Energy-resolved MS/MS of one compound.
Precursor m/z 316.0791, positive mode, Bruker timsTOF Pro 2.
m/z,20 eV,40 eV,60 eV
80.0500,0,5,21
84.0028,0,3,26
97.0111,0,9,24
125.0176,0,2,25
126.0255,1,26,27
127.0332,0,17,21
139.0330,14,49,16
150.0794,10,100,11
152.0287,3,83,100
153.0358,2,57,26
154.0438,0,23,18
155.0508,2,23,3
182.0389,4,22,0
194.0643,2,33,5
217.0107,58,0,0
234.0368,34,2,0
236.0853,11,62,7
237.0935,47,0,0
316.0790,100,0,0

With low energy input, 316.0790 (C12H18N3O3S2+) is the prominent product ion; with high energy input, 152.0287 (C6H6N3S+) is.
What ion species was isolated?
[M+H]+
Annotate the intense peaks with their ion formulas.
237.0935 C11H15N3OS+; 236.0853 C11H14N3OS+; 234.0368 C7H12N3O2S2+; 217.0107 C7H9N2O2S2+; 182.0389 C7H8N3OS+; 154.0438 C6H8N3S+; 152.0287 C6H6N3S+; 139.0330 C6H7N2S+
Provide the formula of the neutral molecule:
C12H17N3O3S2
Predicted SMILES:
CS(=O)(=O)Nc1nc2c(s1)CN(C(=O)CC1CC1)CC2
